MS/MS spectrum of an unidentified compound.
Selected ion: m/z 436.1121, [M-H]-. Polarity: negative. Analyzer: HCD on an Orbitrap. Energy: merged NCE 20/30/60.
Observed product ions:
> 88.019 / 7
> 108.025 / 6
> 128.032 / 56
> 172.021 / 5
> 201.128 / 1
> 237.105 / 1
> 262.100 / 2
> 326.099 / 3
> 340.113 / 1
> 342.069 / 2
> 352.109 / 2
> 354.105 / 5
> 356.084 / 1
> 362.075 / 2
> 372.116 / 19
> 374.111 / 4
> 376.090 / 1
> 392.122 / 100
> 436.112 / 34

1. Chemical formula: C22H22ClF2NO4
2. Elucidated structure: CC1(C)CCC(C)(C)c2c1cc(C(=O)Nc1cc(F)c(C(=O)O)c(F)c1)c(O)c2Cl
